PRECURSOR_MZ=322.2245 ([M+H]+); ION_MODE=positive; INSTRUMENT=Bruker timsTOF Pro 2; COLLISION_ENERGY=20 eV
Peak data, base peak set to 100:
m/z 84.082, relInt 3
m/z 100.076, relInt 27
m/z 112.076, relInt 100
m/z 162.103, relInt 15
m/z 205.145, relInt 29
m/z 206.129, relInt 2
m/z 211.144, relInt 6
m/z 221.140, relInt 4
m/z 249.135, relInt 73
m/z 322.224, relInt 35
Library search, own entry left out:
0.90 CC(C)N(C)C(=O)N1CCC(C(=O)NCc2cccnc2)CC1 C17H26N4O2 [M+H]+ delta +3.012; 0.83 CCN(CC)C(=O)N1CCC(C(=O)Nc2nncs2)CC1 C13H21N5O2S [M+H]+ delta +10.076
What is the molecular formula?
C16H27N5O2
What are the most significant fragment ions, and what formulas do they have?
249.135 C12H17N4O2+; 221.140 C11H17N4O+; 211.144 C11H19N2O2+; 205.145 C11H17N4+; 162.103 C9H12N3+; 112.076 C6H10NO+; 100.076 C5H10NO+; 84.082 C5H10N+
Key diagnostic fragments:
84.082 = tetrahydropyridinium (piperidine type)
Resolved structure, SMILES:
CCn1cc(NC(=O)C2CCN(C(=O)N(C)C(C)C)CC2)cn1
Structure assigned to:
N4-(1-ethyl-1H-pyrazol-4-yl)-N1-methyl-N1-(propan-2-yl)piperidine-1,4-dicarboxamide
